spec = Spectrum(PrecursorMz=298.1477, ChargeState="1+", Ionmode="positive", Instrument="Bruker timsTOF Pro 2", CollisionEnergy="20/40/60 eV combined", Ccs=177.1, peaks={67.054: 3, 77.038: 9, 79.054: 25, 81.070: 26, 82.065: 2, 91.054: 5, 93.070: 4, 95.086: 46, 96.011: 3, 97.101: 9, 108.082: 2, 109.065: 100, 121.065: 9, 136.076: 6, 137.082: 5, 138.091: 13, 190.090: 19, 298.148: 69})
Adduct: [M+H-CH3OH]+. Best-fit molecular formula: C16H27NO4S. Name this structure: methyl 6-(2-cyclopentylethanesulfonyl)-6-azaspiro[2.5]octane-1-carboxylate. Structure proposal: COC(=O)C1CC12CCN(S(=O)(=O)CCC1CCCC1)CC2.
